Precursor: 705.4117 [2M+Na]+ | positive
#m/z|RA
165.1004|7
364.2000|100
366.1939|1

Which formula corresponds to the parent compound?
C20H27N3O2
Which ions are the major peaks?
364.2000 C20H27N3NaO2+, 165.1004 C7H14N2NaO+
Predicted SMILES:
CC(=O)N1CCCN(C(=O)NCC2CC23CCc2ccccc23)CC1
Instrument:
Bruker timsTOF Pro 2
Energy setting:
60 eV
Collision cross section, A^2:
260.6
